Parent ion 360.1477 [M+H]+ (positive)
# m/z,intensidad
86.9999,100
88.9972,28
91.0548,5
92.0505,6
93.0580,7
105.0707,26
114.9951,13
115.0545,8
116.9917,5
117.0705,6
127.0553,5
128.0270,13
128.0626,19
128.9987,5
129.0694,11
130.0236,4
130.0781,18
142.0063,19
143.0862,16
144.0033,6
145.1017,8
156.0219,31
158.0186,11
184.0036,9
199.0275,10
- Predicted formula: C19H22ClN3O2
- Peak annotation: 156.0219 C7H7ClNO+; 142.0063 C6H5ClNO+; 130.0781 C10H10+; 128.0626 C10H8+; 105.0707 C8H9+
- Name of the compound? N-[(5-chloro-6-methoxypyridin-3-yl)methyl]-3-[(3-methylphenyl)methyl]azetidine-1-carboxamide
- What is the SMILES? COc1ncc(CNC(=O)N2CC(Cc3cccc(C)c3)C2)cc1Cl
- MS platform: Bruker timsTOF Pro 2
- Collision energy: 60 eV
- CCS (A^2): 187.2
